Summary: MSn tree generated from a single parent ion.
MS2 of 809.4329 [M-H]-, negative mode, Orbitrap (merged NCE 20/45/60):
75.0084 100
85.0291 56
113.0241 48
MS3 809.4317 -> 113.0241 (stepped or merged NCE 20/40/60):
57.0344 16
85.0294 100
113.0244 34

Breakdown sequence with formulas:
C42H65O15- -(C37H60O12)-> C5H5O3-
{"formula": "C42H66O15", "class": "Terpene glycosides", "np_class": "Terpenoids > Triterpenoids > Oleanane triterpenoids", "smiles": "C(=O)(OC1OC(CO)C(O)C(O)C1O)C12CCC(C)(CO)CC1C1=CCC3C4(C)CCC(OC5OC(C(=O)O)C(O)C(O)C5O)C(C)(C)C4CCC3(C)C1(C)CC2"}
